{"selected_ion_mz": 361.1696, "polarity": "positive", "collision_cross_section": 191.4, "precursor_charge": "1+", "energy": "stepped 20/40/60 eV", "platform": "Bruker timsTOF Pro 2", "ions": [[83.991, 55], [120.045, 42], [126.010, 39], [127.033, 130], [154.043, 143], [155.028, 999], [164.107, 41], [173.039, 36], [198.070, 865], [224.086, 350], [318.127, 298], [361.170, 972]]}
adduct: [M+H]+
neutral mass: 360.1620
formula: C18H24N4O2S
fragments: 224.086 C10H14N3OS+; 198.070 C8H12N3OS+; 155.028 C6H7N2OS+
smiles: O=C(c1csc(NCC)n1)N1CCN(c2ccccc2OCC)CC1
